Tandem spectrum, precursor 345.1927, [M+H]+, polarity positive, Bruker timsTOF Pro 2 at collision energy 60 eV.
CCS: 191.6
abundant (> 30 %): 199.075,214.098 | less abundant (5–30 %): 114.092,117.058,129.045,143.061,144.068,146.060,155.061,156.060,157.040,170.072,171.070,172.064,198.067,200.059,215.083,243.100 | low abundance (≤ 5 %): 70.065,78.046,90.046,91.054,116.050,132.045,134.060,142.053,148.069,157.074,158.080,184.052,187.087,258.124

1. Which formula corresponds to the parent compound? C18H24N4O3
2. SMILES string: COc1ccc(C)cc1-n1ccc(C(=O)NCCN2CCOCC2)n1
3. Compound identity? 1-(2-methoxy-5-methylphenyl)-N-[2-(morpholin-4-yl)ethyl]-1H-pyrazole-3-carboxamide
